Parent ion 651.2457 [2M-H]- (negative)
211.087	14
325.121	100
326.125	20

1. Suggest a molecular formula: C18H18N2O4
2. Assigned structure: Cc1nc(-c2ccccc2)ccc1C(=O)NC1CCOC1C(=O)O
3. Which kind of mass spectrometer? Bruker timsTOF Pro 2
4. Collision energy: 20/40/60 eV combined
5. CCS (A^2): 248.8
